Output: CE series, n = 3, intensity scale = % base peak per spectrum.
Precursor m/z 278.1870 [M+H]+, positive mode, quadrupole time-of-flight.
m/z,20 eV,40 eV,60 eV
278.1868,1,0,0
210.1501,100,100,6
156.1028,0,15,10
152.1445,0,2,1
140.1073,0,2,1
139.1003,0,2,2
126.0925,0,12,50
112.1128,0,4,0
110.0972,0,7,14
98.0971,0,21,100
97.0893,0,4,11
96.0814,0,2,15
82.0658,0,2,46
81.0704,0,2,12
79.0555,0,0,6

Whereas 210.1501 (C12H20NO2+) is the most intense fragment under gentle conditions, 98.0971 (C6H12N+) prevails under harsh ones.
{"fragments": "210.1501 C12H20NO2+; 156.1028 C8H14NO2+; 126.0925 C7H12NO+; 110.0972 C7H12N+; 98.0971 C6H12N+; 97.0893 C6H11N+; 96.0814 C6H10N+; 82.0658 C5H8N+", "formula": "C15H23N3O2", "smiles": "C=CCCOCC(=O)N1CCCCC1Cn1cccn1"}
